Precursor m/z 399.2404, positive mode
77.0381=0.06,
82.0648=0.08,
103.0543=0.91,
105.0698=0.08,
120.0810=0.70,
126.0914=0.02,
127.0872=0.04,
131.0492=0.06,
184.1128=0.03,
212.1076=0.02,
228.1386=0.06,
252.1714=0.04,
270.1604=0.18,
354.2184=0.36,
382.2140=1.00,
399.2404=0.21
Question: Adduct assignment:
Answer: [M+H]+
Question: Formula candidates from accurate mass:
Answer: C22H30N4O3 (+3.3 ppm), C22H38O2S2 (+4.5 ppm), C14H34N6O5S (+5.0 ppm), C20H29F3N4O (+9.5 ppm), C24H31FN2O2 (-9.6 ppm); 58 CHNOPSFCl formulas within 10 ppm
Question: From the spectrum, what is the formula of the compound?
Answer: C22H30N4O3
Question: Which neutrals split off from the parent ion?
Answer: H3N (ammonia) to 382.2140, CH3NO (formamide (or NH3 + CO)) to 354.2184
Question: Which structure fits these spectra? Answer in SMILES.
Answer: c1(C2CCOCC2)noc(CC2CCN(C(=O)C(C)(N)c3ccccc3)CC2)n1
Question: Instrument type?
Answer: Bruker timsTOF Pro 2
Question: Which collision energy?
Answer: 20/40/60 eV combined
Question: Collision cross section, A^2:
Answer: 192.0
